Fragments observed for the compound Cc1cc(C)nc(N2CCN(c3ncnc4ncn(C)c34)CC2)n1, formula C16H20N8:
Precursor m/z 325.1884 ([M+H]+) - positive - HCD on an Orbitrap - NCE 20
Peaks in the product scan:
325.188 [100]
176.093 [11]
176.118 [9]
150.102 [3]
